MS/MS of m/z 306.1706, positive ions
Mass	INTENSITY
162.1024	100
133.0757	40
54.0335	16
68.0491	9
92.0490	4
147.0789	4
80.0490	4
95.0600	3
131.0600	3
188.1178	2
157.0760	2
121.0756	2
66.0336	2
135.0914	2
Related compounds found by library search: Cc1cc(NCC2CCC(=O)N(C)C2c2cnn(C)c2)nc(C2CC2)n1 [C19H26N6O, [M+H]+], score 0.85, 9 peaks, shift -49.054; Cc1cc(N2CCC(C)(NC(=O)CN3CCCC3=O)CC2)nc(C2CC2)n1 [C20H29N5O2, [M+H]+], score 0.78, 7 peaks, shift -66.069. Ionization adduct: [M+H]+. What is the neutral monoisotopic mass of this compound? 305.1640. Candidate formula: C18H19N5. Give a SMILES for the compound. Cc1cc(N2CC(n3cnc4ccccc43)C2)nc(C2CC2)n1. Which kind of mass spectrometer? Orbitrap ID-X. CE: NCE 60.
